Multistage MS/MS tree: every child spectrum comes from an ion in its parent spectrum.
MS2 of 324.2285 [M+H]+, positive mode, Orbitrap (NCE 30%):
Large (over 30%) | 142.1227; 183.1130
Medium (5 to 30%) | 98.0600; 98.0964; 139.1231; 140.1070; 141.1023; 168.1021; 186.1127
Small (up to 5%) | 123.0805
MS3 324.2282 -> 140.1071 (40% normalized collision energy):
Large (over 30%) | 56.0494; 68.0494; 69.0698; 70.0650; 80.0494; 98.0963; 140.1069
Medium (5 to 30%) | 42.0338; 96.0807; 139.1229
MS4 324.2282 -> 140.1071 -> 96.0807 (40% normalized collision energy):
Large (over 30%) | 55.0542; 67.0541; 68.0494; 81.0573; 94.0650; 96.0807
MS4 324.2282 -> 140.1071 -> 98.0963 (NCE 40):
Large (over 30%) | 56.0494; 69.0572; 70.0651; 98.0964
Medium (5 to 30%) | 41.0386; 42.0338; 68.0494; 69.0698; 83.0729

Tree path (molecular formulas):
C17H30N3O3+ -(C9H16N2O2)-> C8H14NO+ -(C2H4O)-> C6H10N+
C17H30N3O3+ -(C9H16N2O2)-> C8H14NO+ -(C2H2O)-> C6H12N+
Q: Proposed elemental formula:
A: C17H29N3O3
Q: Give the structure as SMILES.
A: CC(=O)N1CCC(NC(=O)N2CCC(C3CCOC3)C2)C(C)C1
